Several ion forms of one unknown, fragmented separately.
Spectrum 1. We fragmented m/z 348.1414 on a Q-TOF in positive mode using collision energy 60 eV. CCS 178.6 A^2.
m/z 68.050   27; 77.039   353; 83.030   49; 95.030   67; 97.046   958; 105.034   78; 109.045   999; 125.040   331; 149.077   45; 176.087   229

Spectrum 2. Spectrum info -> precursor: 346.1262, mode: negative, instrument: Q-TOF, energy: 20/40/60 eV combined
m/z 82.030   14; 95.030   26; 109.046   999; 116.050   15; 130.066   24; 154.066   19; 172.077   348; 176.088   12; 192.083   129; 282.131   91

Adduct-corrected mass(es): 347.1341 from 348.1414 as [M+H]+; 347.1335 from 346.1262 as [M-H]-.
formula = C19H19F2NO3
fragments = from the [M-H]- precursor, 192.083 C11H11FNO-, 172.077 C11H10NO-, 109.046 C7H6F-
smiles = O=C(O)C(c1ccccc1F)N1CCC(O)(Cc2ccc(F)cc2)C1
